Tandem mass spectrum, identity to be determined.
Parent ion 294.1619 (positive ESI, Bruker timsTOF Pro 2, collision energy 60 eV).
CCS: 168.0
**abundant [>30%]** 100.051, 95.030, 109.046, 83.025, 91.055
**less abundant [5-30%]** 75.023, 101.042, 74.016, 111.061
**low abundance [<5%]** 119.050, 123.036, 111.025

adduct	[M+H]+
formula	C15H20FN3O2
rdbe	7
groups	benzene ring, aryl fluoride
smiles	Cc1nn(C(C)(C)C)c(=O)n1CCOc1ccc(F)cc1
name	1-tert-butyl-4-[2-(4-fluorophenoxy)ethyl]-3-methyl-4,5-dihydro-1H-1,2,4-triazol-5-one
